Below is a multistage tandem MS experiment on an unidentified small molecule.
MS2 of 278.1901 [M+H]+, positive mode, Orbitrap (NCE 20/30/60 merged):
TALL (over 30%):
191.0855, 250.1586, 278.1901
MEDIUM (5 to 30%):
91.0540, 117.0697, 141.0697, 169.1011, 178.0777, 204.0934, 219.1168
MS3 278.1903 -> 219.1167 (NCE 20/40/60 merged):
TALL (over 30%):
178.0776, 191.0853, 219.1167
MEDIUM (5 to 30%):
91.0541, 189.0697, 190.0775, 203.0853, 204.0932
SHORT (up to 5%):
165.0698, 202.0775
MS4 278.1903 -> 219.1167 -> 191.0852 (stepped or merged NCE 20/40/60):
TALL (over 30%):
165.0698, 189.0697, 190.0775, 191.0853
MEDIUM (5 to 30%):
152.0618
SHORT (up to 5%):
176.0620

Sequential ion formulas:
C20H24N+ -(C3H9N)-> C17H15+ -(C2H4)-> C15H11+
{"formula": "C20H23N", "class": "Benzenoids / Anthracenes", "name": "maprotiline", "smiles": "CNCCCC12CCC(c3ccccc31)c1ccccc12"}
